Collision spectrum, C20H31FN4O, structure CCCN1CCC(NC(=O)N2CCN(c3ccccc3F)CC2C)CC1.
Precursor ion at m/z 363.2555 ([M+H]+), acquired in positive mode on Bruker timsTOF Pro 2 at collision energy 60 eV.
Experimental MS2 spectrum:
Peak m/z	norm. int.
84.082	382
98.097	166
122.041	51
124.113	119
126.129	999
136.057	37
138.072	77
141.103	62
150.072	38
152.088	231
165.083	46
169.135	426
